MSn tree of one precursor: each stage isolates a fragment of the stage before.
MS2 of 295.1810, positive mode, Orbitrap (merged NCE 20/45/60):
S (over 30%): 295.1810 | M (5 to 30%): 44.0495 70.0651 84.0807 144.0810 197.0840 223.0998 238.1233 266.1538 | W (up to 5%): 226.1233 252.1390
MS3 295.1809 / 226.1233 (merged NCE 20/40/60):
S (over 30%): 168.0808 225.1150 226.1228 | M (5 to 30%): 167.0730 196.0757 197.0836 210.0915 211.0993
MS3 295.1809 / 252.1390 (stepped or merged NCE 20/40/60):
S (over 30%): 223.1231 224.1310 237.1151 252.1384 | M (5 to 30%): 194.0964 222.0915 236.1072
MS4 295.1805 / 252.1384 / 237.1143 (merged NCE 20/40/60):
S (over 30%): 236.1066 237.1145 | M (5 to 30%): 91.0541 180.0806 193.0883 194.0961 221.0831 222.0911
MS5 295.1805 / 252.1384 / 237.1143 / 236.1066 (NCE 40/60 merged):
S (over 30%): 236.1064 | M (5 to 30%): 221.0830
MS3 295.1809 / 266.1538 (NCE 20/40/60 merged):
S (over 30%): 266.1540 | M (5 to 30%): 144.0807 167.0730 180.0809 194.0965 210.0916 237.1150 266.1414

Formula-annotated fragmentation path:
C19H23N2O+, minus C4H7N gives C15H16NO+
C19H23N2O+, minus C2H5N gives C17H18NO+, minus CH3 gives C16H15NO+, minus H gives C16H14NO+
C19H23N2O+, minus CH3N gives C18H20NO+
Precursor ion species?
[M+H]+
From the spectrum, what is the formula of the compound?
C19H22N2O
Classification:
Alkaloids and derivatives > Eburnan-type alkaloids
Which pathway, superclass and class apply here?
Alkaloids > Tryptophan alkaloids
Deduced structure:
CCC12CCCN3CCc4c(n(c5ccccc45)C(=O)C1)C32
Identify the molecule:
eburnamonine
